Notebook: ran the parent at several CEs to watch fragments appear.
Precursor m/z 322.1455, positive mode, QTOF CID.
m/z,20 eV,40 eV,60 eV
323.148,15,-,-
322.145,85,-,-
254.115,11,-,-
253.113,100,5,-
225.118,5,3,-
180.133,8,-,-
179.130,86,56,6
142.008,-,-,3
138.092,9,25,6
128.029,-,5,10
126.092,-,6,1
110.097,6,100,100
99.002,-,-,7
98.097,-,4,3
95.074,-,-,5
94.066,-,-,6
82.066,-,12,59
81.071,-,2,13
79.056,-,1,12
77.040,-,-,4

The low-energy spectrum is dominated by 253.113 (C11H17N4OS+), the high-energy spectrum by 110.097 (C7H12N+).
adduct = [M+H]+
formula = C13H19N7OS
smiles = Cc1nnc(NC(=O)CN2CCCCC2Cn2cncn2)s1
name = N-(5-methyl-1,3,4-thiadiazol-2-yl)-2-{2-[(1H-1,2,4-triazol-1-yl)methyl]piperidin-1-yl}acetamide
